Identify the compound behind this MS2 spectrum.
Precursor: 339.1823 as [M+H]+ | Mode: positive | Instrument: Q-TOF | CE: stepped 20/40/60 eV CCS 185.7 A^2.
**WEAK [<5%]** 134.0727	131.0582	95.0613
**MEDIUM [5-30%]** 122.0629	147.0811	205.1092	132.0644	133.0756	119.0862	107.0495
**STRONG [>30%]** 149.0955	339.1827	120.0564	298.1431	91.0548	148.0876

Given [M+H]+, one obtains M = 339.1823 - 1.0073 = 338.1750 Da.
There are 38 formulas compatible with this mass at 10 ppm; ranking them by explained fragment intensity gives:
C19H22N4O2 +2.2 ppm, 92%
C17H27N2O3P -2.7 ppm, 92%
C12H19FN10O +6.8 ppm, 92%
NOTE: C19H22N4O2 and C17H27N2O3P tie on coverage -> reporting C19H22N4O2 (+2.2 ppm, RDBE 11)
Going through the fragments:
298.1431 C16H18N4O2+, loss of C3H5
205.1092 C10H13N4O+, loss of C9H10O
149.0955 C10H13O+, loss of C9H10N4O
148.0876 C8H10N3+, loss of C11H13NO2
147.0811 C10H11O+, loss of C9H12N4O
120.0564 C6H6N3+, loss of C13H17NO2
91.0548 C7H7+, loss of C12H16N4O2; benzyl/tropylium
Annotated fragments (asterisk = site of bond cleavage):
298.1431 *Oc1ccccc1CNC(=O)c1ccnc(N2CCCC2)n1
205.1092 *CNC(=O)c1ccnc(N2CCCC2)n1
149.0955 *Cc1ccccc1OCC=C
148.0876 *c1ccnc(N2CCCC2)n1
The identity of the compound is c1cnc(N2CCCC2)nc1C(=O)NCc1ccccc1OCC=C, formula C19H22N4O2.
